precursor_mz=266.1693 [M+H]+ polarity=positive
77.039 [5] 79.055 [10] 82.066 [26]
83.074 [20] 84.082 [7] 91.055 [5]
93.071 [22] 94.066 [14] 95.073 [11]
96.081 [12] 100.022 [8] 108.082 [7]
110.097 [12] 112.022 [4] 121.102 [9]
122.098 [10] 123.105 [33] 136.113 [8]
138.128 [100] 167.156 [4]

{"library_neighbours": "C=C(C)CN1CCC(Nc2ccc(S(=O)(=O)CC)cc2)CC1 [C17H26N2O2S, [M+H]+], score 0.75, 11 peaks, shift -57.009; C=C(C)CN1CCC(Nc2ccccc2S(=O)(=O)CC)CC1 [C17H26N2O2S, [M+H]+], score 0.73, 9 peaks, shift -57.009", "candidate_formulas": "C14H23N3S (+2.8 ppm), C16H21F2N (-8.2 ppm), C11H27N3S2 (-9.9 ppm); 10 CHNOPSFCl formulas within 10 ppm", "formula": "C14H23N3S", "groups": "secondary amine, piperidine, thiazole", "name": "8,8-dimethyl-N-[(4-methyl-1,3-thiazol-2-yl)methyl]-2-azabicyclo[4.2.0]octan-7-amine", "smiles": "Cc1csc(CNC2C3CCCNC3C2(C)C)n1", "instrument": "Bruker timsTOF Pro 2", "collision_energy": "40 eV", "ccs": "162.1"}
